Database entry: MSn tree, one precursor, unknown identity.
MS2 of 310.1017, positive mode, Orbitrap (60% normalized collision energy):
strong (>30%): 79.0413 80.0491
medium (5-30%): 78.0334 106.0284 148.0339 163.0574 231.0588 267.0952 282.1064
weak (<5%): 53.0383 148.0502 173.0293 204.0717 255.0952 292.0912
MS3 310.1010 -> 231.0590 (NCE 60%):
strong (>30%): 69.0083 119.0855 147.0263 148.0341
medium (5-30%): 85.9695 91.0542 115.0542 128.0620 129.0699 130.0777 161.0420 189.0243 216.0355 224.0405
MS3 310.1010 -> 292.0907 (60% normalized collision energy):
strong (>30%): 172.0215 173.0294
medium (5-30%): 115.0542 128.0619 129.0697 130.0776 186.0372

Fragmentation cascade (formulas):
C17H16N3OS+ -(C5H5N)-> C12H11N2OS+
C17H16N3OS+ -(H2O)-> C17H14N3S+
{"adduct": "[M+H]+", "formula": "C17H15N3OS", "name": "N-[4-(3,4-dimethylphenyl)-1,3-thiazol-2-yl]pyridine-4-carboxamide", "smiles": "Cc1ccc(-c2csc(NC(=O)c3ccncc3)n2)cc1C"}
